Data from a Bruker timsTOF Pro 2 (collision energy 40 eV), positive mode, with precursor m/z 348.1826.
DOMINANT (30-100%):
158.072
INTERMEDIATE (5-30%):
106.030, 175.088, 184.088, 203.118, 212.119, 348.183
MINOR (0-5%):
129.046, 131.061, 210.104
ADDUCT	[M+H]+
FORMULA	C20H21N5O
RDBE	13
GROUPS	amide; aniline nitrogen; benzene ring; pyridine; piperidine; pyrimidine
SMILES	CN(C(=O)c1ccncc1)C1CCN(c2ncnc3ccccc23)CC1
